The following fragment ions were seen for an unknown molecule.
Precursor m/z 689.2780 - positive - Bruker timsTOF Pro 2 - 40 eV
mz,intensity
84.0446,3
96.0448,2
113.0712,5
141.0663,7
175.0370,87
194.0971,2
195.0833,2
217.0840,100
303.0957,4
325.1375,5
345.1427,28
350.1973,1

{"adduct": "[2M+H]+", "neutral_mass": "344.1348", "fragments": "217.0840 C11H12F3O+, 175.0370 C8H6F3O+, 141.0663 C6H9N2O2+", "formula": "C16H19F3N2O3", "rdbe": "7", "smiles": "CC(C)Oc1ccc(CNC(=O)C2CCC(=O)N2)c(C(F)(F)F)c1", "name": "5-oxo-N-{[4-(propan-2-yloxy)-2-(trifluoromethyl)phenyl]methyl}pyrrolidine-2-carboxamide"}
